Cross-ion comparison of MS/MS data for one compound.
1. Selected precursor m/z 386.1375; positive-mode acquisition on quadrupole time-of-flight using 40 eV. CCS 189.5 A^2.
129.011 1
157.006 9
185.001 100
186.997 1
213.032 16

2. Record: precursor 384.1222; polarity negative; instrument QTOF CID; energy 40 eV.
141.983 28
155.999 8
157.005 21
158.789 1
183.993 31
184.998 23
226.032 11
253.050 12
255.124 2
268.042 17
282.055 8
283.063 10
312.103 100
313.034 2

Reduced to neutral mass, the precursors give 385.1302 from 386.1375 as [M+H]+; 385.1295 from 384.1222 as [M-H]-.
{"formula": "C18H24ClNO6", "fragments": "from the [M-H]- precursor, 312.103 C15H19ClNO4-, 282.055 C13H13ClNO4-, 183.993 C8H5ClO3-, 157.005 C7H6ClO2-, 155.999 C7H5ClO2-", "smiles": "CCOc1c(Cl)cc(C(=O)N(CCC(=O)O)C2CCOCC2)cc1OC"}
